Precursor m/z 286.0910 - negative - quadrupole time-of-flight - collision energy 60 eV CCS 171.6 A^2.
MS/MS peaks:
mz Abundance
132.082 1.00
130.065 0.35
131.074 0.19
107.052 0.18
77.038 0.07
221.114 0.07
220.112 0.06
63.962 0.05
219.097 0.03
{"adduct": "[M-H]-", "formula": "C16H17NO2S", "smiles": "c1c(NS(=O)(=O)c2ccc(C)cc2)ccc2c1CCC2"}
